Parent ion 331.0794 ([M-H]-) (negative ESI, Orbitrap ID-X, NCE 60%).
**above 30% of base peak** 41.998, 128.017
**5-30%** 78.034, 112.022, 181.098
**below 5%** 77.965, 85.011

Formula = C13H20N2O4S2
Rdbe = 5
Groups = amide, sulfonamide, thiazole
Smiles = Cc1nc(S(=O)(=O)NC(=O)CCC2CCOCC2)sc1C
